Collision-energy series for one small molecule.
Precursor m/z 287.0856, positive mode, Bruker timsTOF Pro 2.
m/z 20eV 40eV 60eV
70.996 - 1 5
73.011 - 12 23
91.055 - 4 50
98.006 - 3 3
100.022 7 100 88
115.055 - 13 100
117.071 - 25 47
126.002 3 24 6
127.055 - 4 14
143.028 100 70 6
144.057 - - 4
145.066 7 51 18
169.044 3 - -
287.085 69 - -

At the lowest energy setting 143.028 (C5H7N2OS+) is the base peak; at the highest, 115.055 (C9H7+) is.
ADDUCT	[M+H]+
FORMULA	C15H14N2O2S
NAME	N-[(1S)-1-(1-benzofuran-2-yl)ethyl]-4-methyl-1,3-thiazole-5-carboxamide
SMILES	c1cccc2cc(C(C)NC(=O)c3scnc3C)oc12
